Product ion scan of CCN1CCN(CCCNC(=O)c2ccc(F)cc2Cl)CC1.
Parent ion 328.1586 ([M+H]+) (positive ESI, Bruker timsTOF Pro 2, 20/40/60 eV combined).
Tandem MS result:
over 30%: 156.986 / 328.159
5 to 30%: 128.991 / 214.043
up to 5%: 115.123
CCS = 175.5
